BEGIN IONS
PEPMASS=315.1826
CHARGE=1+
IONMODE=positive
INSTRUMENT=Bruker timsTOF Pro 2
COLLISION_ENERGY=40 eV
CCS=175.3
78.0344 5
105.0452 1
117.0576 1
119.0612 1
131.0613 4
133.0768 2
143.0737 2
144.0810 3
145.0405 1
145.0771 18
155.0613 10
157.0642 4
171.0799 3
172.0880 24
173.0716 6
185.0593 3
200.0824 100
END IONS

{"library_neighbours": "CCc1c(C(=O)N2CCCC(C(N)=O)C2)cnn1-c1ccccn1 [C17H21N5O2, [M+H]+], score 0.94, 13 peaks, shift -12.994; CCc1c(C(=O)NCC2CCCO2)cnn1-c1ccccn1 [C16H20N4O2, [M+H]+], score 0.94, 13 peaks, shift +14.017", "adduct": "[M+H]+", "candidate_formulas": "C17H22N4O2 (+3.3 ppm), C13H27FO7 (+4.0 ppm), C10H19FN10O (+8.2 ppm); 27 CHNOPSFCl formulas within 10 ppm", "formula": "C17H22N4O2", "fragments": "200.0824 C11H10N3O+, 172.0880 C10H10N3+, 155.0613 C10H7N2+", "rdbe": "9", "smiles": "CCc1c(C(=O)N2CC(C)OC(C)C2)cnn1-c1ccccn1", "name": "4-[5-ethyl-1-(pyridin-2-yl)-1H-pyrazole-4-carbonyl]-2,6-dimethylmorpholine"}
